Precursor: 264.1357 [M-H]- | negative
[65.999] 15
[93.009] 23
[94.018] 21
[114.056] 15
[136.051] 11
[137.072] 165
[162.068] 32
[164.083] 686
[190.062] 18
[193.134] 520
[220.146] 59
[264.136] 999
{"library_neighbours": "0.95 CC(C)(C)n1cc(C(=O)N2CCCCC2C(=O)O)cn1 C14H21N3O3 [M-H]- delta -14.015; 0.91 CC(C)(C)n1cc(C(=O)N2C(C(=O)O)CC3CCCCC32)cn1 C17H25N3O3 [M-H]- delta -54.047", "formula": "C13H19N3O3", "smiles": "CC(C)(C)n1cc(C(=O)N2CCCC2C(=O)O)cn1", "name": "(2R)-1-(1-tert-butyl-1H-pyrazole-4-carbonyl)pyrrolidine-2-carboxylic acid", "instrument": "Bruker timsTOF Pro 2", "collision_energy": "20/40/60 eV combined", "ccs": "166.1"}
